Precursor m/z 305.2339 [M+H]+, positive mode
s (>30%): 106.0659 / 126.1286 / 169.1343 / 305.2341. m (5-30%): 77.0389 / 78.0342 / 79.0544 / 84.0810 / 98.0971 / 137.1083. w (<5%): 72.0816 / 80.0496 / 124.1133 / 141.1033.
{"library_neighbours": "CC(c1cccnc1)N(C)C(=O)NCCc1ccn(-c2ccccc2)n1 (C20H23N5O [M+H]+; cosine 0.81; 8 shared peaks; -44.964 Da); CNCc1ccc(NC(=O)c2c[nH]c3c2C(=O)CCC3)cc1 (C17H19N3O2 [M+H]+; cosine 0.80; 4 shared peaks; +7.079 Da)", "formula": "C17H28N4O", "fragments": "169.1343 C9H17N2O+; 126.1286 C8H16N+; 106.0659 C7H8N+", "rdbe": "6", "smiles": "CCCN1CCC(NC(=O)N(C)C(C)c2cccnc2)CC1", "instrument": "Bruker timsTOF Pro 2", "collision_energy": "stepped 20/40/60 eV", "ccs": "174.8"}
